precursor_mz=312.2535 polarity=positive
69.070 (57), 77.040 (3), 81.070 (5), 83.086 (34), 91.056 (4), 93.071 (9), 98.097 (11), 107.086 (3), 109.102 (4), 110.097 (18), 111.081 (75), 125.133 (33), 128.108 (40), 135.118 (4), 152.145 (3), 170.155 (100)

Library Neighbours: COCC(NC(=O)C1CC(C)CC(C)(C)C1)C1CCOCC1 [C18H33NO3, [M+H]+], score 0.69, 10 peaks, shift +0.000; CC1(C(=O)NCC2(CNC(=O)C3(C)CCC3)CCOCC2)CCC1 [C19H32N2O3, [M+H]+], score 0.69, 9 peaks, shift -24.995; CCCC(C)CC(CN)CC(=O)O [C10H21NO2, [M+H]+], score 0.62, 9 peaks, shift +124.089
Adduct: [M+H]+
Formula: C18H33NO3
Fragments: 170.155 C10H20NO+; 128.108 C7H14NO+; 111.081 C7H11O+; 83.086 C6H11+; 69.070 C5H9+
Smiles: COC1(C(C)NC(=O)C2CC(C)CC(C)(C)C2)CCOCC1
Instrument: Bruker timsTOF Pro 2
Collision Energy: 40 eV
Ccs: 182.5
